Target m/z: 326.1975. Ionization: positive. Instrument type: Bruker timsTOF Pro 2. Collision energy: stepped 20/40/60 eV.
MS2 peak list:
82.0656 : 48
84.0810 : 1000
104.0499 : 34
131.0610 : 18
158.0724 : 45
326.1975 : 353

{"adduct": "[M+H]+", "candidate_formulas": "C18H23N5O (-0.1 ppm), C10H25ClFN9 (-1.0 ppm), C18H28FNOS (+8.2 ppm); 20 CHNOPSFCl formulas within 10 ppm", "formula": "C18H23N5O", "fragments": "158.0724 C9H8N3+, 104.0499 C7H6N+, 84.0810 C5H10N+, 82.0656 C5H8N+", "rdbe": "10", "smiles": "CN1CCCC1C(=O)N(Cc1ccc(-n2cncn2)cc1)C1CC1", "name": "N-cyclopropyl-1-methyl-N-{[4-(1H-1,2,4-triazol-1-yl)phenyl]methyl}pyrrolidine-2-carboxamide"}
